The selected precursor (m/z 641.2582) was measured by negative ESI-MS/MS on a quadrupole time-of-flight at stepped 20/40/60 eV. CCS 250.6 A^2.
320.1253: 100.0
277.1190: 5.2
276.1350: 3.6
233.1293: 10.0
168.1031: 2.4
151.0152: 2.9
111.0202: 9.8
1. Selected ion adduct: [2M-H]-
2. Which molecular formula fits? C15H19N3O5
3. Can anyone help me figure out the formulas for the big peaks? 320.1253 C15H18N3O5-; 276.1350 C14H18N3O3-; 111.0202 C4H3N2O2-
4. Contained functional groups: carboxylic acid; amide; pyrrolidine; pyrimidine
5. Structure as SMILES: O=C(O)C1CC2CCCCC2N1C(=O)Cn1ccc(=O)[nH]c1=O
